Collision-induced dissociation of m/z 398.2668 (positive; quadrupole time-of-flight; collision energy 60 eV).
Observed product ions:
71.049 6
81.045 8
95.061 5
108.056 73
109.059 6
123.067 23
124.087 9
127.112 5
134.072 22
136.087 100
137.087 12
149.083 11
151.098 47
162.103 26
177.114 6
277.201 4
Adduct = [M+H]+
Precursor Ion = C21H32N7O+
Formula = C21H31N7O
Rdbe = 10
Name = N-[2-(propan-2-yl)oxan-3-yl]-6-[4-(pyridazin-3-yl)-1,4-diazepan-1-yl]pyrimidin-4-amine
Smiles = CC(C)C1OCCCC1Nc1cc(N2CCCN(c3cccnn3)CC2)ncn1
